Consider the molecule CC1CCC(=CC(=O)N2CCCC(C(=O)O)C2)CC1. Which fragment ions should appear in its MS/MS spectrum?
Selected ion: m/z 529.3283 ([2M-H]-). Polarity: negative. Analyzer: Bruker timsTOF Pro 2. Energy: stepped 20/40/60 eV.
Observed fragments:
Peak m/z	RelativeIntensity [%]	assignment
264.1608	100	C15H22NO3-
220.1710	3	C14H22NO-
129.0822	3
128.0696	27
Collision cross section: 233.2
